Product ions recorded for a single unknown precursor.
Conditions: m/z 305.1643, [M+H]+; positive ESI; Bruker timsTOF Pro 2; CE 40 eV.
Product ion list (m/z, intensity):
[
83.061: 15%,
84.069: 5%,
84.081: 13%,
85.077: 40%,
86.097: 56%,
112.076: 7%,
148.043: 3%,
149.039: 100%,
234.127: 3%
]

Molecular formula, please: C12H24N4O3S
Which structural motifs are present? sulfonamide; urea; piperidine; piperazine
Structure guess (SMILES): CCNC(=O)N1CCN(S(=O)(=O)N2CCCCC2)CC1
What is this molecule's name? N-ethyl-4-(piperidine-1-sulfonyl)piperazine-1-carboxamide
